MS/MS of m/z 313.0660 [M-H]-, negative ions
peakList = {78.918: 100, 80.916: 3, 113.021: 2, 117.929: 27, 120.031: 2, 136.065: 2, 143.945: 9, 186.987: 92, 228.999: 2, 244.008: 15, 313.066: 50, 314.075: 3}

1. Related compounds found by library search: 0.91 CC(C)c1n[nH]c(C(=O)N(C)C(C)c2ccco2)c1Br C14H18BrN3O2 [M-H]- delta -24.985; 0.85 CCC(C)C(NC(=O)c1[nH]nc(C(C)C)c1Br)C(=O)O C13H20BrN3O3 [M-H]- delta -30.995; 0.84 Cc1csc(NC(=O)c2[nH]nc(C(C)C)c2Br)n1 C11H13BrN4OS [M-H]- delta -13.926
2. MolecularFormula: C12H19BrN4O
3. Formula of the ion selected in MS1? C12H18BrN4O-
4. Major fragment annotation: 244.008 C8H11BrN3O-, 186.987 C6H8BrN2-, 78.918 Br-
5. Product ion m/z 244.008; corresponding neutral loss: C4H7N
6. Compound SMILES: CC(C)c1n[nH]c(C(=O)N(C)C2CCNC2)c1Br
7. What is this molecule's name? 4-bromo-N-methyl-3-(propan-2-yl)-N-(pyrrolidin-3-yl)-1H-pyrazole-5-carboxamide
8. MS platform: Bruker timsTOF Pro 2
9. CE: 40 eV
10. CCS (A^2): 178.1
